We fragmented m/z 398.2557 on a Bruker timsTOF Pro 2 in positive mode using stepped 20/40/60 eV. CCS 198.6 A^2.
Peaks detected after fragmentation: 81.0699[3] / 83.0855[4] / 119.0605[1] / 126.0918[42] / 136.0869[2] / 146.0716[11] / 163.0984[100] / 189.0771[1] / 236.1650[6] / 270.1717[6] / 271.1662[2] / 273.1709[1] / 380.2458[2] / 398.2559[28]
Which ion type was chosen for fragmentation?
[M+H]+
Which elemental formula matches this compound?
C22H31N5O2
Predicted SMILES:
Cc1[nH]c2ncnc(NC(=O)C3CCC(NC(=O)CC4CCCC4)CC3)c2c1C
